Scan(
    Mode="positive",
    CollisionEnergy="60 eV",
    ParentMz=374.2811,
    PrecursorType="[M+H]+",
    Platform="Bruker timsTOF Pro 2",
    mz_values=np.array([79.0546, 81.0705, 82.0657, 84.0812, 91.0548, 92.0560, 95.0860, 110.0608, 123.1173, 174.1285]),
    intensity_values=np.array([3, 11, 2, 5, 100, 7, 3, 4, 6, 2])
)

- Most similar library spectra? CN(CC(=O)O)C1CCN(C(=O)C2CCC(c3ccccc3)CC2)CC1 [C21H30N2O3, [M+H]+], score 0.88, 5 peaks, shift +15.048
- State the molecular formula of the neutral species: C22H35N3O2
- Signature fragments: 91.0548 = benzyl/tropylium; 84.0812 = tetrahydropyridinium (piperidine type)
- Output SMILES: CC1(C)CC(NC(=O)N2CCC(OCc3ccccc3)CC2)CC(C)(C)N1
